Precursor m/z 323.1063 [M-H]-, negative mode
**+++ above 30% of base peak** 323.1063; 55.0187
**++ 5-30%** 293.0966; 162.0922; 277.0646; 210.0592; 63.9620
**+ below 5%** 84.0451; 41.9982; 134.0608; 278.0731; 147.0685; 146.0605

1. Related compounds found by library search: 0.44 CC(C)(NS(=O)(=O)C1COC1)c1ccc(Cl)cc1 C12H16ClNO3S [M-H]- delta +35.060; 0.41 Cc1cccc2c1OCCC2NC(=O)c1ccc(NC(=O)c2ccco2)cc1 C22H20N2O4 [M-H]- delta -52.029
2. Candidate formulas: C16H13FN6O (+0.3 ppm), C15H20N2O4S (-2.5 ppm), C15H23ClF2OS (+2.9 ppm), C12H22Cl2N4O2 (+4.9 ppm); 30 CHNOPSFCl formulas within 5 ppm
3. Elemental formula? C15H20N2O4S
4. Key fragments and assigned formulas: 293.0966 C14H17N2O3S-; 277.0646 C13H13N2O3S-; 210.0592 C10H12NO2S-; 84.0451 C4H6NO-; 63.9620 O2S-; 55.0187 C3H3O-; 41.9982 CNO-
5. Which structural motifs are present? amide; aniline nitrogen; sulfonamide; benzene ring
6. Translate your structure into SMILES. CN1CCCc2ccc(S(=O)(=O)NC(=O)C3(C)COC3)cc21
7. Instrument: Orbitrap ID-X
8. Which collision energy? stepped or merged NCE 20/45/60
